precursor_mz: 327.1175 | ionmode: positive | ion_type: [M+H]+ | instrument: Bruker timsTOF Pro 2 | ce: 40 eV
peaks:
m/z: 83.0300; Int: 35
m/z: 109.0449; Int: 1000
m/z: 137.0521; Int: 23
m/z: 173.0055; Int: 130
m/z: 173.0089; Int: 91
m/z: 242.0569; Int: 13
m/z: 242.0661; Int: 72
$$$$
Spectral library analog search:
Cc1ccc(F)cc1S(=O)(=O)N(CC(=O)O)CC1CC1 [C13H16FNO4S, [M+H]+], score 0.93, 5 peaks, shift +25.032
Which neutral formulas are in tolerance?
C15H19FN2O3S (+0.6 ppm), C16H12F2N6 (+3.3 ppm), C10H14N8O5 (+4.6 ppm); 64 CHNOPSFCl formulas within 10 ppm
Neutral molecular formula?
C15H19FN2O3S
What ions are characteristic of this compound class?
109.0449 = fluorobenzyl
Report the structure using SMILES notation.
Cc1cc(F)cc(S(=O)(=O)N2CCCC2C(=O)NC2CC2)c1
